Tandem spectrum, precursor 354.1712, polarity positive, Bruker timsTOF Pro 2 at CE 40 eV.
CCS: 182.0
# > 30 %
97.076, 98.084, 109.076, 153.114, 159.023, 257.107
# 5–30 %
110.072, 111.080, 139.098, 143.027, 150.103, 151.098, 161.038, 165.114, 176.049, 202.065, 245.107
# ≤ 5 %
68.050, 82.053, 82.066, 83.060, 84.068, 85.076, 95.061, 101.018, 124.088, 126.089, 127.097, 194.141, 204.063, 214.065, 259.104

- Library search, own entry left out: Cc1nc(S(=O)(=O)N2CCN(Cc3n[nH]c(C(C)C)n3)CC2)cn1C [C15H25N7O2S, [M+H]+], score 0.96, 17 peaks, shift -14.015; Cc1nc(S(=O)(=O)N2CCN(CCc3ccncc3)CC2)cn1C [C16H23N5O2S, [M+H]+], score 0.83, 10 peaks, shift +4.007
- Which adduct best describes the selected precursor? [M+H]+
- Neutral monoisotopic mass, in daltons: 353.1634
- Molecular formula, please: C14H23N7O2S
- Formula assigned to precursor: C14H24N7O2S+
- Top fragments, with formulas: 257.107 C10H17N4O2S+, 202.065 C7H12N3O2S+, 153.114 C7H13N4+, 98.084 C5H10N2+, 97.076 C5H9N2+
- Give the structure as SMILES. CCc1nc(CN2CCN(S(=O)(=O)c3cn(C)c(C)n3)CC2)n[nH]1
